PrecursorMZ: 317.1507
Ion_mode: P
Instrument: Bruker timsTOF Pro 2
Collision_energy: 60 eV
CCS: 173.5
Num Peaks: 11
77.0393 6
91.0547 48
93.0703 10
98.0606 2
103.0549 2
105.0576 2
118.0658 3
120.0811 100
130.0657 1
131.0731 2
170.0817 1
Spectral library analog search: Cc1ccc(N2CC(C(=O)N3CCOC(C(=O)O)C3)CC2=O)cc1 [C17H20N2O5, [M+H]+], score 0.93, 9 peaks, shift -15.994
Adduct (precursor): [M+H]+
Possible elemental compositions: C12H23F3N2O2S (+0.6 ppm), C20H19F3 (-1.5 ppm), C17H20N2O4 (+3.5 ppm), C17H21ClN4 (-6.5 ppm), C13H22FN4O2P (-9.5 ppm); 46 CHNOPSFCl formulas within 10 ppm
Anyone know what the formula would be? C17H20N2O4
Motif-indicating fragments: 77.0393 = phenyl
Q: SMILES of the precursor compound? N1(c2ccc(C)cc2)CC(C(=O)N2CCC(C(=O)O)C2)CC1=O
